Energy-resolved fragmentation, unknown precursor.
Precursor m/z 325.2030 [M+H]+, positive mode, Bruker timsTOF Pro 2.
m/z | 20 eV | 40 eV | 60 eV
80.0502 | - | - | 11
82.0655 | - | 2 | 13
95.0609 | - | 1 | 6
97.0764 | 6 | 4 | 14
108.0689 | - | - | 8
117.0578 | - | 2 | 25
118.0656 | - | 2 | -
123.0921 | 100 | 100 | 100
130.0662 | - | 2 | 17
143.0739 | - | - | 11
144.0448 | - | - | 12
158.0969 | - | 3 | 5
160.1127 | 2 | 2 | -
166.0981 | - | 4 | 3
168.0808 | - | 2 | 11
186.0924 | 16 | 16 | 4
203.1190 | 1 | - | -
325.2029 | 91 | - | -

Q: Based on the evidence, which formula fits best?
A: C19H24N4O
Q: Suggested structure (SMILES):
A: CCCn1c(C(=O)NC(C)c2cn(C)nc2C)cc2ccccc21
